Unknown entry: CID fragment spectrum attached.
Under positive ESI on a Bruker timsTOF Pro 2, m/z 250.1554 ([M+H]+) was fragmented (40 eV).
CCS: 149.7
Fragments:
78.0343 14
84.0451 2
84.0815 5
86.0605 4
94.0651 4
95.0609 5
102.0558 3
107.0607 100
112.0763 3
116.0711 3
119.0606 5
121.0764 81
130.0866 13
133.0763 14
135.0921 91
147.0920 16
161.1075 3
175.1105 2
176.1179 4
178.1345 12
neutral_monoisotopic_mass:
249.1477
Give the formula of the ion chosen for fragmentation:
C13H20N3O2+
Identify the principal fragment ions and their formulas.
178.1345 C10H16N3+, 147.0920 C9H11N2+, 135.0921 C8H11N2+, 133.0763 C8H9N2+, 130.0866 C6H12NO2+, 121.0764 C7H9N2+, 107.0607 C6H7N2+, 78.0343 C5H4N+
What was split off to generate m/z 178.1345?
C3H4O2
What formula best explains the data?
C13H19N3O2
Any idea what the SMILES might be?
CC(O)C(=O)N1CCCN(c2ccccn2)CC1
